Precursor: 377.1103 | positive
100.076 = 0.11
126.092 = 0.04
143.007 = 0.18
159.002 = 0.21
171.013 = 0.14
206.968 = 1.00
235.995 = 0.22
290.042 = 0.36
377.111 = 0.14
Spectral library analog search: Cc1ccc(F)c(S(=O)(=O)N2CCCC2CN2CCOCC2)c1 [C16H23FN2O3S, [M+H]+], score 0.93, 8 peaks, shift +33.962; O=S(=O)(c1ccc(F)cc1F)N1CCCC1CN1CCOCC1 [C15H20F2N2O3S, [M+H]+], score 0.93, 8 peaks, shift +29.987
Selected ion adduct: [M+H]+
State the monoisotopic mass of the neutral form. 376.1024
Possible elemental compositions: C16H22ClFN2O3S (+1.7 ppm), C20H19F2O3P (-2.6 ppm), C10H18F2N4O9 (-3.1 ppm), C14H24ClF2O5P (+3.3 ppm), C12H26FN2O4PS2 (-6.8 ppm); 143 CHNOPSFCl formulas within 10 ppm
Chemical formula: C16H22ClFN2O3S
In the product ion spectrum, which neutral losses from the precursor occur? C4H9NO (morpholine) to 290.042
Notable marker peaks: 100.076 = methylene-morpholinium
Substructures: tertiary amine; sulfonamide; benzene ring; morpholine; pyrrolidine; aryl fluoride; aryl chloride
Structure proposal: Cc1cc(S(=O)(=O)N2CCCC2CN2CCOCC2)c(Cl)cc1F
Instrument: Bruker timsTOF Pro 2
Energy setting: 40 eV
Collision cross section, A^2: 178.3
